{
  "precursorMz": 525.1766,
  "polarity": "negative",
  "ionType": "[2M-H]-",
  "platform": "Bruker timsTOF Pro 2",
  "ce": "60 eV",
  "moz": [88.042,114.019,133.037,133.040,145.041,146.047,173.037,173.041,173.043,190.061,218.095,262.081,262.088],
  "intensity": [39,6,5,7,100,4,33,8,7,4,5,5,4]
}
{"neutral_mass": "263.0906", "formula": "C12H13N3O4", "rdbe": "8", "smiles": "CC(NC(=O)Cn1c(=O)[nH]c2ccccc21)C(=O)O"}
